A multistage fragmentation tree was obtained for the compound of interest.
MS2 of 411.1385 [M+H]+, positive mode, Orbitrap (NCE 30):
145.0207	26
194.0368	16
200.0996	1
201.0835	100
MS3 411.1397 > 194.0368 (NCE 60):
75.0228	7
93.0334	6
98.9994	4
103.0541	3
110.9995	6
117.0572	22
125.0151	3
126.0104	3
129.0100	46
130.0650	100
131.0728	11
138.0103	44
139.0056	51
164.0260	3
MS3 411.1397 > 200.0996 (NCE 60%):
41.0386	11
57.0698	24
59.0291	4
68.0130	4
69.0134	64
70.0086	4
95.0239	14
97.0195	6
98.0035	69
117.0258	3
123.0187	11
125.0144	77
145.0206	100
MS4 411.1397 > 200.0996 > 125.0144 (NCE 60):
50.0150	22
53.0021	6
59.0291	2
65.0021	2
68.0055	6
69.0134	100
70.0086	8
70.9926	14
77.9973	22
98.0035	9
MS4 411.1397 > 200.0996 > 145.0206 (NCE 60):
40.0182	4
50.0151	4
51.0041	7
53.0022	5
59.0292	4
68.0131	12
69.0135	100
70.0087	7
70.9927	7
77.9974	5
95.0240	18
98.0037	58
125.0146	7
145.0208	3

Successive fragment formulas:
C19H22ClF2N4O2+ -(C9H13F2N3O)-> C10H9ClNO+
C19H22ClF2N4O2+ -(C10H10ClNO2)-> C9H12F2N3+ -(CH10FN)-> C8H2FN2+
Formula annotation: C19H21ClF2N4O2. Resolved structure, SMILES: c1cc(N2CCC(NC(=O)c3cnn(CC(C)C)c3C(F)F)C2=O)ccc1Cl.
